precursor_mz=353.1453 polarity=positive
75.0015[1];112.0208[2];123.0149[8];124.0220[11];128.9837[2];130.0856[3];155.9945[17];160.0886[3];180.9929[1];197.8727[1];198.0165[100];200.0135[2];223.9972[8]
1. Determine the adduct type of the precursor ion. [M+Na]+
2. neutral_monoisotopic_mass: 330.1555
3. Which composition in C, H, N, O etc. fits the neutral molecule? C16H21F3N2O2
4. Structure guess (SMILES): Cc1cc(C(F)(F)F)ccc1CNC(=O)NC1CCC(O)CC1
5. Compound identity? 3-{[2-methyl-4-(trifluoromethyl)phenyl]methyl}-1-[(1r,4r)-4-hydroxycyclohexyl]urea
6. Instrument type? Bruker timsTOF Pro 2
7. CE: 40 eV
8. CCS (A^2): 187.2
